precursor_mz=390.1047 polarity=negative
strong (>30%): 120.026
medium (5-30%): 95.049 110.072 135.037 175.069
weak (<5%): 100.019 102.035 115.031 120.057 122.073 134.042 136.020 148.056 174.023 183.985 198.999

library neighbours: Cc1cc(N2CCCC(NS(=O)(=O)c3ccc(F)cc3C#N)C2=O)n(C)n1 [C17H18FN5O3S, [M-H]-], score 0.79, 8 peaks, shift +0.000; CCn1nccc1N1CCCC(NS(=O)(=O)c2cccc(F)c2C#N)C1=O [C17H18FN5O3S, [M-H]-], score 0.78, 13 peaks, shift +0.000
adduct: [M-H]-
neutral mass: 391.1114
candidate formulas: C17H18FN5O3S (+1.4 ppm), C24H19ClFNO (-5.0 ppm), C14H20ClF2N7S (-9.6 ppm); 140 CHNOPSFCl formulas within 10 ppm
formula: C17H18FN5O3S
fragments: 120.026 C7H3FN-, 110.072 C5H8N3-
smiles: Cc1cc(N2CCCC(NS(=O)(=O)c3cccc(F)c3C#N)C2=O)n(C)n1
instrument: Bruker timsTOF Pro 2
collision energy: 60 eV
ccs: 186.8
